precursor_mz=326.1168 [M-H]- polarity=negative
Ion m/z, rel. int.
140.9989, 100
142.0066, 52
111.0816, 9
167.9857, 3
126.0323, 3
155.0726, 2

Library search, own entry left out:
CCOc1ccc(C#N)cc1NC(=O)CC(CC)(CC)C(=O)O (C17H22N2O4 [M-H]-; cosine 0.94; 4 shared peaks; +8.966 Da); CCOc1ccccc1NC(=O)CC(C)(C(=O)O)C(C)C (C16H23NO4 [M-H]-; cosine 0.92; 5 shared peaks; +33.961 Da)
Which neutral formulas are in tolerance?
C11H19F2N3O6 (-0.4 ppm), C16H22ClNO4 (+1.0 ppm), C14H19ClFN5O (-6.5 ppm); 50 CHNOPSFCl formulas within 10 ppm
What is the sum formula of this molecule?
C16H22ClNO4
Write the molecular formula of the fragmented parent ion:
C16H21ClNO4-
Fragment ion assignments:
142.0066 C6H5ClNO-, 111.0816 C7H11O-
Best-matching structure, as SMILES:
CCOc1c(Cl)cccc1NC(=O)CC(CC)(CC)C(=O)O
Instrument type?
Bruker timsTOF Pro 2
Which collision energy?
40 eV
CCS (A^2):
173.5
